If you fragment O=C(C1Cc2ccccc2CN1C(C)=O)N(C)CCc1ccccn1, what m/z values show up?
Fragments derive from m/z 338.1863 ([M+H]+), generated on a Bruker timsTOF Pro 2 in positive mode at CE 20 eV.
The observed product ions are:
MZ  Rel. Int.  Ion
174.0919  100  C11H12NO+
202.0868  96  C12H12NO2+
137.1076  28  C8H13N2+
132.0811  14  C9H10N+
338.1863  7  C20H24N3O2+
CCS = 177.1
